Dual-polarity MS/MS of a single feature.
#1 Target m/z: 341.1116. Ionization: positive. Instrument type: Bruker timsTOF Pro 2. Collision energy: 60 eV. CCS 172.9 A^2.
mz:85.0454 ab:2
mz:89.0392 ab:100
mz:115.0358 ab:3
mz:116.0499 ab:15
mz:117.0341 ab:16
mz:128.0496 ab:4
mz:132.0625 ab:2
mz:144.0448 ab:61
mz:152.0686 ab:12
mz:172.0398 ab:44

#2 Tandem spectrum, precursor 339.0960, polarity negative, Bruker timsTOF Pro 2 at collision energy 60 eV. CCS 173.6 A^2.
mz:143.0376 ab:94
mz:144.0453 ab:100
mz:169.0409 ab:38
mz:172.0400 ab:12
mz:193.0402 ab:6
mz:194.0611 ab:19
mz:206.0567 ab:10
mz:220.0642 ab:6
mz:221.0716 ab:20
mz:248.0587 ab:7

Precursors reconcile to 340.1043 from 341.1116 as [M+H]+, 340.1033 from 339.0960 as [M-H]-.
Question: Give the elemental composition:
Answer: C16H15F3N2O3
Question: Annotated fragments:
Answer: from the [M-H]- precursor, 221.0716 C14H9N2O-, 172.0400 C10H6NO2-, 169.0409 C10H5N2O-, 144.0453 C9H6NO-, 143.0376 C9H5NO-
Question: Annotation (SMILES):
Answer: O=C(c1c[nH]c(=O)c2ccccc12)N1CCC(C(F)(F)F)C1CO
